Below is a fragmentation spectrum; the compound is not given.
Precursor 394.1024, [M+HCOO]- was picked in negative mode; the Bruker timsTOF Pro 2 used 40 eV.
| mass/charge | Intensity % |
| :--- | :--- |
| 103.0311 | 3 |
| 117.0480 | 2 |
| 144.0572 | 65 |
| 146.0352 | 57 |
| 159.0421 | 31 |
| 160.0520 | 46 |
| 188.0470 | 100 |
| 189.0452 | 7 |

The [M+HCOO]- assignment implies a neutral mass of 394.1024 - 44.9982 = 349.1042 Da.
Elemental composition C17H14F3N3O2 (+1.1 ppm, RDBE 11), picked from 88 formulas within 10 ppm.
MS2 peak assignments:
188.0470 C9H6N3O2-, loss of C9H9F3O2
160.0520 C8H6N3O-, loss of C10H9F3O3
159.0421 C8H6F3-, loss of C10H9N3O4
146.0352 C7H4N3O-, loss of C11H11F3O3
144.0572 C8H6N3-, loss of C10H9F3O4
The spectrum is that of 3-{2-hydroxy-3-[4-(trifluoromethyl)phenyl]propyl}-3H,4H-pyrido[3,4-d]pyrimidin-4-one, C17H14F3N3O2, SMILES O=c1c2ccncc2ncn1CC(O)Cc1ccc(C(F)(F)F)cc1.
